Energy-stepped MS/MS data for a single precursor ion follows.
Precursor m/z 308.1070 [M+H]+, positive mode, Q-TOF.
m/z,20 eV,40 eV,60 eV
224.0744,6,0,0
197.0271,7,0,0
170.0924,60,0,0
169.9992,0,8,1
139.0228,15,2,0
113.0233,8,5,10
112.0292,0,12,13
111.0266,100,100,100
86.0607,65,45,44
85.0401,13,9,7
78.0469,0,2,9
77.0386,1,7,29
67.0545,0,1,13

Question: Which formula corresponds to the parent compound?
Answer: C14H17N3O3S
Question: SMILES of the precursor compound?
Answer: Cc1nnc(C2COCCN2C(=O)C(C)c2cccs2)o1
Question: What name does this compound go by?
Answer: 1-[3-(5-methyl-1,3,4-oxadiazol-2-yl)morpholin-4-yl]-2-(thiophen-2-yl)propan-1-one
